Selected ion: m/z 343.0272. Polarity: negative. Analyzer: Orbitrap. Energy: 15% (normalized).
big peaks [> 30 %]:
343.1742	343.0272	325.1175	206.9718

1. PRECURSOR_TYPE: [M+Cl]-
2. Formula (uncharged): C12H10ClFN6O
3. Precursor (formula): C12H10Cl2FN6O-
4. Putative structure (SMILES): c1c(-c2ccc(CNn3nnnc3N)o2)ccc(F)c1Cl
